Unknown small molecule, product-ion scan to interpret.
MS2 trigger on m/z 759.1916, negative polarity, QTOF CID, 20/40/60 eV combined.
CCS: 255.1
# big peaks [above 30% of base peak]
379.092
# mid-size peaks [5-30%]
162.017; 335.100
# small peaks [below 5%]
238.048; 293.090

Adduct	[2M-H]-
Formula	C18H15F3N2O4
Smiles	O=C(O)C1CCCN1C(=O)c1ccc(Oc2ccc(C(F)(F)F)cn2)cc1
